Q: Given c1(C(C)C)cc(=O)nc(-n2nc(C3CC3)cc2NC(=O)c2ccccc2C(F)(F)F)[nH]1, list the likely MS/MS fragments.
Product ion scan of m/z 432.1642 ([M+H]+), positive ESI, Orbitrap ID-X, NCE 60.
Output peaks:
strong (>30%): 173.0208 [C8H4F3O+]
medium (5-30%): 145.0257 [C7H4F3+] 256.0885 [C14H11FN3O+] 278.0910 [C14H11F3N3+]
weak (<5%): 153.0381 218.0523 258.0847
